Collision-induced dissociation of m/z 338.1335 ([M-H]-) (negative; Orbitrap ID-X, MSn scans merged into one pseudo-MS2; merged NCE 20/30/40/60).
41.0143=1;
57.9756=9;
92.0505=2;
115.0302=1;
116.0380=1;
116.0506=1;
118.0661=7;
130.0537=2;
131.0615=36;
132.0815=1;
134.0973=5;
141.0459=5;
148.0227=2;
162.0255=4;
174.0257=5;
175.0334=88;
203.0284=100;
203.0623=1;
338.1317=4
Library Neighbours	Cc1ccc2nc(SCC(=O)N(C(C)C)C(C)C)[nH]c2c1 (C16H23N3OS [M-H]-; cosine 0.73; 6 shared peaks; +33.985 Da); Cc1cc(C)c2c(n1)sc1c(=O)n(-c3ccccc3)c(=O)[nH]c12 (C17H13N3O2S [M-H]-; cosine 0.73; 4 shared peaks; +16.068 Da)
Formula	C19H21N3OS
Fragments	203.0284 C10H7N2OS-; 175.0334 C9H7N2S-; 131.0615 C8H7N2-
Smiles	Cc1cccc2[nH]c(SCC(=O)N(c3ccccc3)C(C)C)nc12
